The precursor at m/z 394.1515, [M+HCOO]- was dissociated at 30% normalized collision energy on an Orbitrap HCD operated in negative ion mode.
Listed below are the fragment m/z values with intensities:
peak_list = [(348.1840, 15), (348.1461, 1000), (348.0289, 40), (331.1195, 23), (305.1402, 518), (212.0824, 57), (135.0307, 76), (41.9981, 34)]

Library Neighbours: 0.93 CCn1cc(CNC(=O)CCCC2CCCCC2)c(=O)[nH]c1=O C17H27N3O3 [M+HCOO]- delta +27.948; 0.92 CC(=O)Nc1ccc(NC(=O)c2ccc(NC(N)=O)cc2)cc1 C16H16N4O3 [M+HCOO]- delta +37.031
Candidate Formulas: C11H23N7O4S (+0.2 ppm), C19H19N5O2 (-1.7 ppm), C12H24FN7S2 (+4.1 ppm), C13H24ClN5O4 (+4.6 ppm); 26 CHNOPSFCl formulas within 5 ppm
Formula: C19H19N5O2
Smiles: Cc1cc(C)cc(-c2cc(NC(=O)c3ccc(NC(N)=O)cc3)n[nH]2)c1
